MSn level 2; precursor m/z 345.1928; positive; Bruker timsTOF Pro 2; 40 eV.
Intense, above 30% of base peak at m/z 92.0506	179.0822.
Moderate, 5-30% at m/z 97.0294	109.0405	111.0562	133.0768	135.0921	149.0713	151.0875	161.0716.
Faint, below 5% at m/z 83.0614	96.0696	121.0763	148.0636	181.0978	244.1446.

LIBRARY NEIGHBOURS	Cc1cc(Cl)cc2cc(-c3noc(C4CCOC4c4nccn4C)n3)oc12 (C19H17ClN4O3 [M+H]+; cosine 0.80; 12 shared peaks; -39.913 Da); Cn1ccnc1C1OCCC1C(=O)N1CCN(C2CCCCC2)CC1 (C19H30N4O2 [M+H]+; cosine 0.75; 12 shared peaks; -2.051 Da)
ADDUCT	[M+H]+
FORMULA	C18H24N4O3
FRAGMENTS	179.0822 C9H11N2O2+, 161.0716 C9H9N2O+, 133.0768 C8H9N2+, 111.0562 C5H7N2O+, 92.0506 C6H6N+
SMILES	C(c1cccnc1)N(CCOC)C(=O)C1CCOC1c1nccn1C
